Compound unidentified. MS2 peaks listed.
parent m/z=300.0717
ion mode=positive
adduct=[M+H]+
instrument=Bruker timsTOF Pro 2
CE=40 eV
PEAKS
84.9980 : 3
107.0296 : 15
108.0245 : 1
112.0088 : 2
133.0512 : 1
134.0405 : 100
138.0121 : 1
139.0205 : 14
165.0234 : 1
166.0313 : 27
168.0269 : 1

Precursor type [M+H]+; M(neutral) = 300.0717 - 1.0073 = 299.0644 Da.
46 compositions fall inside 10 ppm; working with C14H10FN5S (+1.1 ppm; RDBE 12).
Fragment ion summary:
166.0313 C6H6N4S+, loss of C8H5FN
134.0405 C8H5FN+, loss of C6H6N4S
107.0296 C7H4F+, loss of C7H7N5S
Interpreted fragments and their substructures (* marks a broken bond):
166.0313 *Sc1ncnc2c1cnn2C
134.0405 *Cc1cc(C#N)ccc1F
107.0296 *Cc1cc(*)ccc1F
Solution: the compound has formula C14H10FN5S and SMILES n1(C)ncc2c(SCc3cc(C#N)ccc3F)ncnc21.
